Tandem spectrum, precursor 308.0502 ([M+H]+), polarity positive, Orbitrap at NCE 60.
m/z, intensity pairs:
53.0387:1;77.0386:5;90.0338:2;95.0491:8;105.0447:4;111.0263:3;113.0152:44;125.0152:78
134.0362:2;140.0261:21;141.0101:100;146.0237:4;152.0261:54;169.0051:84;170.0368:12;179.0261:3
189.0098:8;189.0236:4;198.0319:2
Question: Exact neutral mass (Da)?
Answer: 307.0434
Question: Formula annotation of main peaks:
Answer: 169.0051 C8H6ClO2+, 152.0261 C8H7ClN+, 141.0101 C7H6ClO+, 125.0152 C7H6Cl+, 113.0152 C6H6Cl+
Question: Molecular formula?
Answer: C15H14ClNO2S
Question: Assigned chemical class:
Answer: Organic acids and derivatives > Carboxylic acids and derivatives
Question: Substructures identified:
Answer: carboxylic acid; tertiary amine; benzene ring; thiophene; aryl chloride
Question: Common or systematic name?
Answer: clopidogrel carboxylic acid
Question: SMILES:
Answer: O=C(O)C(c1ccccc1Cl)N1CCc2sccc2C1
